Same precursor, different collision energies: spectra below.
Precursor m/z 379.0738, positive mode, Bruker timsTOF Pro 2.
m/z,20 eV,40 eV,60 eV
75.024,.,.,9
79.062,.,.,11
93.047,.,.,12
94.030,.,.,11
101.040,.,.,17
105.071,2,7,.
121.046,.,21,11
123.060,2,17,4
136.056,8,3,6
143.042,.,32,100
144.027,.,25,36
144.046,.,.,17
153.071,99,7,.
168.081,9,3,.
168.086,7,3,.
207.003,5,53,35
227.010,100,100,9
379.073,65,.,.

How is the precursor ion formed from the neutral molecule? [M+H]+
MolecularFormula: C15H14F4N2O3S
Molecule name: N-[1-(4-fluorophenyl)-2-methoxyethyl]-6-(trifluoromethyl)pyridine-3-sulfonamide
Propose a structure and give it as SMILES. COCC(NS(=O)(=O)c1ccc(C(F)(F)F)nc1)c1ccc(F)cc1
